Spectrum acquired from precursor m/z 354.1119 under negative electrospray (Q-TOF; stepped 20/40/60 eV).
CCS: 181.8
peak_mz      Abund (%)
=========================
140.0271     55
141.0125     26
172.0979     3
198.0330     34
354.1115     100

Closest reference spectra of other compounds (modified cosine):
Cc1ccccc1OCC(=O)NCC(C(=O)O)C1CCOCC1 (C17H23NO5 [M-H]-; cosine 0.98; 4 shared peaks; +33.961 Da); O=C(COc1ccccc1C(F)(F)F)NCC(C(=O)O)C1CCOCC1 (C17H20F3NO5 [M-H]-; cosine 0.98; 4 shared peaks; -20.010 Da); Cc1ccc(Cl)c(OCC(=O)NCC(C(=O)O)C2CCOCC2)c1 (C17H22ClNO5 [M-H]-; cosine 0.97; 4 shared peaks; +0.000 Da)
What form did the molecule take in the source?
[M-H]-
Q: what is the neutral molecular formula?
C17H22ClNO5
Calculate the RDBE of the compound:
7
Proposed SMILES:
Cc1cc(OCC(=O)NCC(C(=O)O)C2CCOCC2)ccc1Cl
Title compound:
3-[2-(4-chloro-3-methylphenoxy)acetamido]-2-(oxan-4-yl)propanoic acid
